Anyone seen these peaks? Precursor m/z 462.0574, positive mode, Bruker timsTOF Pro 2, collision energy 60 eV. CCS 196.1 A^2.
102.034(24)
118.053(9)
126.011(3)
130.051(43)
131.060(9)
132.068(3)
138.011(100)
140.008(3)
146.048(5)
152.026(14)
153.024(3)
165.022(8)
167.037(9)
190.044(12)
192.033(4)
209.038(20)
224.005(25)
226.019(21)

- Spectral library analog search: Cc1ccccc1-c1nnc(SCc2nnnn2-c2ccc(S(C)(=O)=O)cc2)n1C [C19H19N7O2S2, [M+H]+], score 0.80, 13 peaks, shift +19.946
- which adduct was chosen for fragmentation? [M+H]+
- Possible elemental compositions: C18H16ClN7O2S2 (+1.3 ppm), C18H15F3NO8P (+3.0 ppm), C12H17F2N5O8S2 (+3.2 ppm), C17H20ClN3O6S2 (+4.2 ppm), C12H15Cl2F6N5O3 (+9.8 ppm); 380 CHNOPSFCl formulas within 10 ppm
- Top-ranked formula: C18H16ClN7O2S2
- functional_groups: sulfone, thioether, benzene ring, aryl chloride
- Report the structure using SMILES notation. Cn1c(SCc2nnnn2-c2ccc(S(C)(=O)=O)cc2)nnc1-c1ccccc1Cl
